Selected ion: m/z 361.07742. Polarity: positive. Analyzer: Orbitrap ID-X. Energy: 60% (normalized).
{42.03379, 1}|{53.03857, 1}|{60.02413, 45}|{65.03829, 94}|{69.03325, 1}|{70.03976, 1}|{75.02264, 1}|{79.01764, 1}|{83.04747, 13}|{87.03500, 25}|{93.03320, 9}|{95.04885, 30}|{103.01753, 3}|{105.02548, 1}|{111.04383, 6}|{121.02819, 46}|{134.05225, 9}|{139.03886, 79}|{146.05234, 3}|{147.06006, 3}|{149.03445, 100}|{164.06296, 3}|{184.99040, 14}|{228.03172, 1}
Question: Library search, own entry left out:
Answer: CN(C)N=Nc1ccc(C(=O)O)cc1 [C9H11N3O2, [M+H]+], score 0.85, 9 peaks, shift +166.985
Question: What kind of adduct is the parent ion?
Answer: [M+H]+
Question: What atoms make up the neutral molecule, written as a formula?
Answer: C13H14F2N4O4S
Question: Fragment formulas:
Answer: 184.99040 C7H5O4S+; 121.02819 C7H5O2+; 95.04885 C6H7O+
Question: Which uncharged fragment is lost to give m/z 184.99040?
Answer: C6H10F2N4
Question: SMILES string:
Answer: CN(Cc1ncnn1CC(F)F)S(=O)(=O)c1ccc(C(=O)O)cc1
